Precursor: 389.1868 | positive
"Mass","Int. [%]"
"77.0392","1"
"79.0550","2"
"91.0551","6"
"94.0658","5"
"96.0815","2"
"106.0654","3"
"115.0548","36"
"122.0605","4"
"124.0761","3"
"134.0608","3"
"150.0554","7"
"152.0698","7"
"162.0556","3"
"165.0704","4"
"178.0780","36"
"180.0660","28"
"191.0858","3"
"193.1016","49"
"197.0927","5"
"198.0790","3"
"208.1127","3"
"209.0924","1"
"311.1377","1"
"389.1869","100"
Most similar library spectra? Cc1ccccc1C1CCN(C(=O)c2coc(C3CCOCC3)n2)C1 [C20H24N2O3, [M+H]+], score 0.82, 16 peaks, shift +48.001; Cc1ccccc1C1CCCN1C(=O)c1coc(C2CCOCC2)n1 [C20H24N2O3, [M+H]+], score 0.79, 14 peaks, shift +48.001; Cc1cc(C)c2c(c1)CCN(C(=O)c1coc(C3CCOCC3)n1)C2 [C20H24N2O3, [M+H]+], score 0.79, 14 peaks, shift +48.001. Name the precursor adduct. [M+H]+. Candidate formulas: C22H29O4P (-2.1 ppm), C24H24N2O3 (+2.1 ppm), C16H34ClO6P (+3.5 ppm); 95 CHNOPSFCl formulas within 10 ppm. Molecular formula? C24H24N2O3. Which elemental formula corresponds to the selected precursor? C24H25N2O3+. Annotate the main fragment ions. 193.1016 C15H13+; 180.0660 C9H10NO3+; 178.0780 C14H10+; 152.0698 C8H10NO2+; 115.0548 C9H7+. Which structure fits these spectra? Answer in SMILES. O=C(c1coc(C2CCOCC2)n1)N1Cc2ccccc2C(c2ccccc2)C1. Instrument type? Bruker timsTOF Pro 2. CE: stepped 20/40/60 eV. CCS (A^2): 195.1.
